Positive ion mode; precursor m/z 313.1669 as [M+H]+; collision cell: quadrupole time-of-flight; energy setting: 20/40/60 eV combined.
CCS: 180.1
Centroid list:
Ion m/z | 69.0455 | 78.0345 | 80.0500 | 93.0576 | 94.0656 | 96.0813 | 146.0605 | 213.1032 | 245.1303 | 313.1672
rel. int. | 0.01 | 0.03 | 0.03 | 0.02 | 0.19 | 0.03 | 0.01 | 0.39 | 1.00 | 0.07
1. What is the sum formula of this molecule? C17H20N4O2
2. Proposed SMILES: COC1CC(c2ncc[nH]2)N(CCOc2ccc(C#N)cc2)C1
3. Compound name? 4-{2-[(4R)-2-(1H-imidazol-2-yl)-4-methoxypyrrolidin-1-yl]ethoxy}benzonitrile
